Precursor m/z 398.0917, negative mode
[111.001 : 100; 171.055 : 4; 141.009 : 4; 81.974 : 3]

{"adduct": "[M-H]-", "candidate_formulas": "C20H18ClN3O4 (+1.0 ppm), C16H19F2N5OS2 (-2.3 ppm), C14H22FNO9S (-2.4 ppm), C16H14ClN9O2 (+7.7 ppm), C16H13F4N5O3 (+8.8 ppm); 179 CHNOPSFCl formulas within 10 ppm", "formula": "C20H18ClN3O4", "fragments": "171.055 C10H7N2O-, 111.001 C6H4Cl-", "rdbe": "13", "groups": "amide, methoxy, benzene ring, morpholine, aryl chloride", "smiles": "COc1ccc(C(=O)N2CCOCC2c2nc(-c3ccccc3)no2)cc1Cl", "instrument": "Bruker timsTOF Pro 2", "collision_energy": "60 eV", "ccs": "193.5"}
